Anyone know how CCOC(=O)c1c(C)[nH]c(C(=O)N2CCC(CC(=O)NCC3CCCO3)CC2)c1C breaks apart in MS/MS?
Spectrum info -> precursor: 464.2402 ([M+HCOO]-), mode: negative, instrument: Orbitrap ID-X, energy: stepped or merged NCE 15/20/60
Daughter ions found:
strong (>30%): 141.1023 [C7H13N2O-] 209.0916 [C10H13N2O3-] 418.2331 [C22H32N3O5-]
medium (5-30%): 41.9980 [CNO-] 94.0654 [C6H8N-] 137.0710 [C7H9N2O-] 166.0860 [C9H12NO2-] 225.1593 [C12H21N2O2-] 235.1071 [C12H15N2O3-]
weak (<5%): 112.0759 [C6H10NO-] 124.0758 [C7H10NO-] 181.0605 [C8H9N2O3-] 191.0813 [C10H11N2O2-] 221.0917 [C11H13N2O3-] 317.1486 [C17H21N2O4-]
